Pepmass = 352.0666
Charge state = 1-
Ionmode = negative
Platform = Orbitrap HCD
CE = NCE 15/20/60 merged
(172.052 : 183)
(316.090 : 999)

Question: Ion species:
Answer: [M+Cl]-
Question: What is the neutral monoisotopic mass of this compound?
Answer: 317.0976
Question: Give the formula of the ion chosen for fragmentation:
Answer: C16H13ClF2N3O2-
Question: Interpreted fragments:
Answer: 316.090 C16H12F2N3O2-, 172.052 C9H6N3O-
Question: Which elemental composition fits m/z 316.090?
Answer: C16H12F2N3O2-
Question: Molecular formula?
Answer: C16H13F2N3O2
Question: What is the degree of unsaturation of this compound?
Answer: 11
Question: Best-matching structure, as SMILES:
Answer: Cc1[nH]nc2cc(NC(=O)c3cccc(OC(F)F)c3)ccc12
